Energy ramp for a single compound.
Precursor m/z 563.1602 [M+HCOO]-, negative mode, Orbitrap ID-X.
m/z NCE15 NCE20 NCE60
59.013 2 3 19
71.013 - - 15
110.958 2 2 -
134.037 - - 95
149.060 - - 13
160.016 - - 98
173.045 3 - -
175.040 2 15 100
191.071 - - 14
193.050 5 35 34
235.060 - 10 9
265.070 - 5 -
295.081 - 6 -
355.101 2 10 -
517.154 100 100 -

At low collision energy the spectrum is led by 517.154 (C22H29O14-); at high energy, 175.040 (C10H7O3-) takes over.
fragments: 517.154 C22H29O14-, 355.101 C16H19O9-, 193.050 C10H9O4-, 191.071 C11H11O3-, 175.040 C10H7O3-, 160.016 C9H4O3-, 149.060 C9H9O2-, 134.037 C8H6O2-
formula: C22H30O14
class: Phenylpropanoids and polyketides > Cinnamic acids and derivatives > Hydroxycinnamic acids and derivatives
np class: Shikimates and Phenylpropanoids; Phenylpropanoids (C6-C3)
name: Arillatose B
smiles: COc1cc(C=CC(=O)OCC2OC(OC3(CO)OC(CO)C(O)C3O)C(O)C(O)C2O)ccc1O
